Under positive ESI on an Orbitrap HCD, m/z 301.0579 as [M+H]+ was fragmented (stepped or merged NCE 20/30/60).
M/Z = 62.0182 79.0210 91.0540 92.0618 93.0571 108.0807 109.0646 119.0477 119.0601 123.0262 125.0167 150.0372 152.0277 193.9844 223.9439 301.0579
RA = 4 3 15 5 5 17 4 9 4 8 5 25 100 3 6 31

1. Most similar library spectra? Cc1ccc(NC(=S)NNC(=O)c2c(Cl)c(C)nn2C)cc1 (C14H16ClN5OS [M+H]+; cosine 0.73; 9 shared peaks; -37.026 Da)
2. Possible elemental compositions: C14H12N4S2 (+1.0 ppm), C12H14FN2O2PS (+2.9 ppm), C11H5FN8O2 (-4.4 ppm); 29 CHNOPSFCl formulas within 5 ppm
3. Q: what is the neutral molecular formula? C14H12N4S2
4. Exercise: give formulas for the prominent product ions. 193.9844 C7H4N3S2+, 152.0277 C6H6N3S+, 150.0372 C8H8NS+, 108.0807 C7H10N+, 93.0571 C6H7N+, 92.0618 C7H8+, 91.0540 C7H7+
5. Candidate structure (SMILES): Cc1ccc(NC(=S)Nc2ccc3nsnc3c2)cc1
